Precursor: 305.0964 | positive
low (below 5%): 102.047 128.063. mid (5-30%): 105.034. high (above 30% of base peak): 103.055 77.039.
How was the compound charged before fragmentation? [M+H]+
Neutral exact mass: 304.0882
MolecularFormula: C15H16N2O3S
Interpreted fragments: 77.039 C6H5+
Which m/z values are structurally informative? 77.039 = phenyl
Compound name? N-[(5-phenyl-1,3-oxazol-2-yl)methyl]-N-(prop-2-yn-1-yl)ethane-1-sulfonamide
Identify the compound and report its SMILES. C#CCN(Cc1ncc(-c2ccccc2)o1)S(=O)(=O)CC
Instrument: Bruker timsTOF Pro 2
CE: 60 eV
Collision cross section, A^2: 167.4
